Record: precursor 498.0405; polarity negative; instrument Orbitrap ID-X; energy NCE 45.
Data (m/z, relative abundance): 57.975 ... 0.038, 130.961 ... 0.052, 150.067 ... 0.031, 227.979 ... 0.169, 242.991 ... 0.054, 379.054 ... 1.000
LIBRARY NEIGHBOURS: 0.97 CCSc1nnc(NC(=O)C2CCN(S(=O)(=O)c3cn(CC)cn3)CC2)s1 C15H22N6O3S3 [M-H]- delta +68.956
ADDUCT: [M-H]-
NEUTRAL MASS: 499.0476
FORMULA: C18H21N5O4S4
FRAGMENTS: 242.991 C8H7N2O3S2-, 227.979 C8H6NO3S2-, 130.961 C2HN3S2-, 57.975 CNS-
GROUPS: amide, sulfonamide, thioether, benzene ring, piperidine, thiazole
SMILES: CCSc1nnc(NC(=O)C2CCN(S(=O)(=O)c3ccc4c(c3)sc(=O)n4C)CC2)s1
